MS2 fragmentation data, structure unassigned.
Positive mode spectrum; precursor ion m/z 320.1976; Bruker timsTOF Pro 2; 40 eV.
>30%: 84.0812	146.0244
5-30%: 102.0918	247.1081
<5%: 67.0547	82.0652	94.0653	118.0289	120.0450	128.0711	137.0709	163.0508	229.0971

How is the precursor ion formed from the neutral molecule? [M+H]+. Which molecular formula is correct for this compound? C17H25N3O3. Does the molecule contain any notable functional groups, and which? amide; alcohol; urea; benzene ring; piperidine. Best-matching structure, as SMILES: CC(C)(C)NC(=O)c1cccc(NC(=O)N2CCCC(O)C2)c1.
